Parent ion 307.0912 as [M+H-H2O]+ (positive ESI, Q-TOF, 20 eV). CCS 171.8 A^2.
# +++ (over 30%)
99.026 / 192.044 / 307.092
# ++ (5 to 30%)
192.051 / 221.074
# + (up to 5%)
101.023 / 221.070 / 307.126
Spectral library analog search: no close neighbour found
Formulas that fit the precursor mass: C15H17FN2O3S (+0.3 ppm), C7H19ClF2N6O2S (-0.6 ppm), C10H12F4N6O2 (-4.0 ppm), C14H22ClFO3S (-5.3 ppm), C12H21O8P (-9.0 ppm); 73 CHNOPSFCl formulas within 10 ppm
Give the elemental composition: C15H17FN2O3S
PRECURSOR_FORMULA: C15H16FN2O2S+
Proposed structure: O=C1CCc2cc(C(=O)NCC3(O)CCSC3)c(F)cc2N1
